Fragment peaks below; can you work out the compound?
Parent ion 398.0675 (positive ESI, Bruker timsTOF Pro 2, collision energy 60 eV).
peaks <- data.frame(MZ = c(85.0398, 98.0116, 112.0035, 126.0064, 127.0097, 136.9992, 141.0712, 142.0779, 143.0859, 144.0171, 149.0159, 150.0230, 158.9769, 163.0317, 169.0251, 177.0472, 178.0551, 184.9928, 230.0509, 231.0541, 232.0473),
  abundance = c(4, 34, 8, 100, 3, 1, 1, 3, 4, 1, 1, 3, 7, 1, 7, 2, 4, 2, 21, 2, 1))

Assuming [M+H]+, subtracting the adduct gives 398.0675 - 1.0073 = 397.0602 Da for the neutral.
Q: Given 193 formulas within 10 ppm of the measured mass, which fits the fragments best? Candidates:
C11H14F3N7O2S2 -0.1 ppm, 100%
C13H12FN7O5S -0.6 ppm, 100%
C14H18Cl2FN3O5 -1.3 ppm, 100%
C17H17Cl2N3O4 +1.5 ppm, 100%
C14H16N5O5PS -1.9 ppm, 100%
Tie-break: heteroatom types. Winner C17H17Cl2N3O4 (+1.5 ppm, RDBE 10); runner-up C11H14F3N7O2S2 needs more element kinds.
Product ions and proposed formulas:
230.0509 C11H14Cl2N+, loss of C6H4N2O4
178.0551 C11H11Cl+, loss of C6H7ClN3O4
169.0251 C6H5N2O4+, loss of C11H13Cl2N
158.9769 C7H5Cl2+, loss of C10H13N3O4
143.0859 C11H11+, loss of C6H7Cl2N3O4
112.0035 C4H2NO3+, loss of C13H16Cl2N2O
85.0398 C3H5N2O+, loss of C14H13Cl2NO3
Fragments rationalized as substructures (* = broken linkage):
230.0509 *N1CCC(c2c(Cl)cccc2Cl)CC1
169.0251 *C(=O)c1[nH]c(=O)[nH]c(=O)c1OC
158.9769 *C(*)c1c(Cl)cccc1Cl
In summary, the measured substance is COc1c(C(=O)N2CCC(c3c(Cl)cccc3Cl)CC2)[nH]c(=O)[nH]c1=O, of composition C17H17Cl2N3O4.
